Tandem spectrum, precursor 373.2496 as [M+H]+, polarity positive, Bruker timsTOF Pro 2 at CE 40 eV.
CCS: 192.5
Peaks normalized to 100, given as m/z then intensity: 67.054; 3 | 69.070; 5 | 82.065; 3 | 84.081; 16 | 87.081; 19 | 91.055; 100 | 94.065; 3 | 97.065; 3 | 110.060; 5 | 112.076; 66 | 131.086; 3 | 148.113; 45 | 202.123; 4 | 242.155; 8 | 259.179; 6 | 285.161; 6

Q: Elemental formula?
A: C22H32N2O3
Q: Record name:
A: N-benzyl-N-cyclopropyl-1-(2-hydroxy-2,3-dimethylbutanoyl)piperidine-4-carboxamide
Q: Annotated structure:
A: CC(C)C(C)(O)C(=O)N1CCC(C(=O)N(Cc2ccccc2)C2CC2)CC1
